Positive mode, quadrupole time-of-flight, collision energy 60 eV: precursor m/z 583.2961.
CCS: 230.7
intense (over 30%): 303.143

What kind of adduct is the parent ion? [2M+Na]+
Neutral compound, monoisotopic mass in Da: 280.1535
Formula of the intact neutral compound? C13H20N4O3
Annotated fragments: 303.143 C13H20N4NaO3+
